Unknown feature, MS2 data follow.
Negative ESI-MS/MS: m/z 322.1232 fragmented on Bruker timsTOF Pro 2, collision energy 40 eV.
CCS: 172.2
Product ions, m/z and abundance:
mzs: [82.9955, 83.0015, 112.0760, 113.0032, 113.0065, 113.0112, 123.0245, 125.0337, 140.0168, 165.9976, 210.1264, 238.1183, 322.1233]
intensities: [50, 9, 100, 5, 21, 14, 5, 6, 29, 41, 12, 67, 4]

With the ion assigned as [M-H]-, the free molecule has mass 322.1232 + 1.0073 = 323.1305.
43 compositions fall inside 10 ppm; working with C15H21N3O3S (+0.4 ppm; RDBE 7).
My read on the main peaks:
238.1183 C11H16N3O3-, loss of C4H4S
165.9976 C7H4NO2S-, loss of C8H16N2O
140.0168 C6H6NOS-, loss of C9H14N2O2
113.0065 C5H5OS-, loss of C10H15N3O2
112.0760 C6H10NO-, loss of C9H10N2O2S
83.0015 C3HNO2-, loss of C12H19N2OS
82.9955 C4H3S-, loss of C11H17N3O3
Putative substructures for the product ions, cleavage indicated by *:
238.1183 *C(=O)NCC(=O)NCCN1CCCCCC1=O
165.9976 *C(=O)CNC(=O)c1ccsc1
140.0168 *CNC(=O)c1ccsc1
113.0065 *C(=O)c1ccsc1
These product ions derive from C1CCCCC(=O)N1CCNC(=O)CNC(=O)c1ccsc1, molecular formula C15H21N3O3S.
